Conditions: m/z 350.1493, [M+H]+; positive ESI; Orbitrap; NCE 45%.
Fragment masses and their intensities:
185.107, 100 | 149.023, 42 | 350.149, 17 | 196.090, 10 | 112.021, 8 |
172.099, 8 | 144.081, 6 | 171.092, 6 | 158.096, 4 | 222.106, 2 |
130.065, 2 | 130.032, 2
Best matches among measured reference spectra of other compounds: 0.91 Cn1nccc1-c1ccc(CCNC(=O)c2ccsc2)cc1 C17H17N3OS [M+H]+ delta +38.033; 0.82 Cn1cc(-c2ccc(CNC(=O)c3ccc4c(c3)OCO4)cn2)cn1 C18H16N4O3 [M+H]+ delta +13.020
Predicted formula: C20H19N3O3
Report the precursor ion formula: C20H20N3O3+
What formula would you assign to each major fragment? 185.107 C12H13N2+; 172.099 C11H12N2+; 171.092 C11H11N2+; 149.023 C8H5O3+
Deduced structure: Cn1nccc1-c1ccc(CCNC(=O)c2ccc3c(c2)OCO3)cc1
